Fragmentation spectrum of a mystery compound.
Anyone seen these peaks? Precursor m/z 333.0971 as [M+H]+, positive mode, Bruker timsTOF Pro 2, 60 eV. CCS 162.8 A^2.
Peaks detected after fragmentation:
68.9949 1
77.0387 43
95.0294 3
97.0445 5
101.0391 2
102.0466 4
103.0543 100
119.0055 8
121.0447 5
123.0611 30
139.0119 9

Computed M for [M+H]+: 333.0971 - 1.0073 = 332.0898
formula_candidates=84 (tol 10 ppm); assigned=C13H12F4N4O2; error=+0.6 ppm; rdbe=8
With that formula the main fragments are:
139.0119 C3H2F3N2O+, loss of C10H11FN2O
121.0447 C8H6F+, loss of C5H7F3N4O2
119.0055 C3HF2N2O+, loss of C10H12F2N2O
103.0543 C8H7+, loss of C5H6F4N4O2
97.0445 C6H6F+, loss of C7H7F3N4O2
77.0387 C6H5+, loss of C7H8F4N4O2; phenyl
Matched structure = 1-[2-(4-fluorophenyl)ethyl]-3-{[3-(trifluoromethyl)-1,2,4-oxadiazol-5-yl]methyl}urea, C13H12F4N4O2, O=C(NCCc1ccc(F)cc1)NCc1nc(C(F)(F)F)no1
